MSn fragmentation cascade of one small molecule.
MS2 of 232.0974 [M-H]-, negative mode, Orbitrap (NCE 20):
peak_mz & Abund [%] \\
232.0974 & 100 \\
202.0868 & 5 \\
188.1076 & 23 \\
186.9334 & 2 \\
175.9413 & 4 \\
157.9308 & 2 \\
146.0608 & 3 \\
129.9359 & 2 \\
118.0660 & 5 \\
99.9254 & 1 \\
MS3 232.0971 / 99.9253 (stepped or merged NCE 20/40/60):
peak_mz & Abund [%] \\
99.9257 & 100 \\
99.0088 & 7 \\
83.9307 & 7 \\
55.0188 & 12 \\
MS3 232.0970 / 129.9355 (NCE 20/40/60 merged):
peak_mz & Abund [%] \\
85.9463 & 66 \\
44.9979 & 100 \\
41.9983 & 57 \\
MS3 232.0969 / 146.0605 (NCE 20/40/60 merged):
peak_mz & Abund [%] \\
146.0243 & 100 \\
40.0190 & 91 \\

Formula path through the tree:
C13H14NO3-, minus C4H6O2 gives C9H8NO-
formula	C13H15NO3
smiles	C1(C(=O)O)CC(=O)N(C(C)c2ccccc2)C1
name	5-oxo-1-(1-phenylethyl)pyrrolidine-3-carboxylic acid
